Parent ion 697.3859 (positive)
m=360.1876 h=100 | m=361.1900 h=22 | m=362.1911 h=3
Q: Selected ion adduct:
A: [2M+Na]+
Q: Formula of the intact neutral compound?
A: C15H26F3N3O2
Q: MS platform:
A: Bruker timsTOF Pro 2
Q: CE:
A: 40 eV
Q: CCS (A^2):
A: 249.9
